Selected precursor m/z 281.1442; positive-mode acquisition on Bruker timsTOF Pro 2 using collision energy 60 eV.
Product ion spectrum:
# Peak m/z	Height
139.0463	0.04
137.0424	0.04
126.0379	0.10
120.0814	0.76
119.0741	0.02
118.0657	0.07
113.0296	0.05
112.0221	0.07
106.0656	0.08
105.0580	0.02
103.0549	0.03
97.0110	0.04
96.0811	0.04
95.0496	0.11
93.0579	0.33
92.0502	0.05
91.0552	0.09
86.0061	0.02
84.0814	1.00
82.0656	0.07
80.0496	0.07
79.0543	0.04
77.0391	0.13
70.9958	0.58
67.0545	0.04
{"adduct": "[M+H]+", "precursor_ion": "C13H21N4OS+", "fragments": "120.0814 C8H10N+; 118.0657 C8H8N+; 106.0656 C7H8N+; 95.0496 C6H7O+; 93.0579 C6H7N+; 84.0814 C5H10N+; 82.0656 C5H8N+; 77.0391 C6H5+", "formula": "C13H20N4OS", "smiles": "O=C(NCC1CC1)C1(NCc2csnn2)CCCC1"}
